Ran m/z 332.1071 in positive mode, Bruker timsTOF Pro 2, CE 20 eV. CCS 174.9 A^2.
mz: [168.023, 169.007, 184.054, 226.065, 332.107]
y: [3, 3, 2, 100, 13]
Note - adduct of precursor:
[M+H]+
Formula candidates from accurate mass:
C16H17N3O3S (+2.3 ppm), C13H21ClF3NOS (+4.2 ppm), C9H14FN9O2S (+7.0 ppm), C10H17ClF3N5O2 (-7.4 ppm), C21H17NOS (-9.9 ppm); 67 CHNOPSFCl formulas within 10 ppm
State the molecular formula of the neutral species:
C16H17N3O3S
Ion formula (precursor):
C16H18N3O3S+
Top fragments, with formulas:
226.065 C9H12N3O2S+; 169.007 C6H5N2O2S+; 168.023 C6H6N3OS+
Write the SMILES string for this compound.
CC(=O)Nc1nc(C(=O)N2Cc3ccccc3OCC2C)cs1
